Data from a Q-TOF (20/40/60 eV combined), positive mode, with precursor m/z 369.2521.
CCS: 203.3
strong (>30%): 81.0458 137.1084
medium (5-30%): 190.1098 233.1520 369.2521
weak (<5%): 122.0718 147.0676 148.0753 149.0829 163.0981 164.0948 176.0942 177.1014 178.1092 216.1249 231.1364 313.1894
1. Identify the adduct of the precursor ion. [M+H]+
2. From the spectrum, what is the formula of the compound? C19H28N8
3. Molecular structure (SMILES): Cc1nc(N2CCN(Cc3cnn(C(C)(C)C)c3)CC2)c2cnn(C)c2n1
4. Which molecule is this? 1-[(1-tert-butyl-1H-pyrazol-4-yl)methyl]-4-{1,6-dimethyl-1H-pyrazolo[3,4-d]pyrimidin-4-yl}piperazine
